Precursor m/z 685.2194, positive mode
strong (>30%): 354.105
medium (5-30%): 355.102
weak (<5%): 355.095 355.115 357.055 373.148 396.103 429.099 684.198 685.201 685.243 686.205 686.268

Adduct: [2M+Na]+
Neutral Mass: 331.1144
Formula: C14H16F3N3O3
Instrument: Bruker timsTOF Pro 2
Collision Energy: 20 eV
Ccs: 242.5
